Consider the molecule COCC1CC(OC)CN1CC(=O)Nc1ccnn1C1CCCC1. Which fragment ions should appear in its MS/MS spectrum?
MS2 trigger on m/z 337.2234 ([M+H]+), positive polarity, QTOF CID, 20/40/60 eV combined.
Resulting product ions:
30-100%: 158.1185 [C8H16NO2+], 337.2242 [C17H29N4O3+]
5-30%: 94.0663 [C6H8N+], 126.0923 [C7H12NO+], 269.1614 [C12H21N4O3+], 305.1987 [C16H25N4O2+]
0-5%: 86.0613 [C4H8NO+], 96.0818 [C6H10N+], 97.0660 [C6H9O+]
